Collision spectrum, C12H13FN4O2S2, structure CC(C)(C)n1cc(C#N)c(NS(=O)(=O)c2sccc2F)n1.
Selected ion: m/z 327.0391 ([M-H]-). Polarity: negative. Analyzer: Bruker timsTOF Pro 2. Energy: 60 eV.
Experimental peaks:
abundant (30-100%): 90.0100; 100.9870 | less abundant (5-30%): 80.9805 | low abundance (0-5%): 74.9710; 81.9757; 107.9788; 116.0243; 131.9791; 143.0355; 154.0278; 184.9915; 250.9706
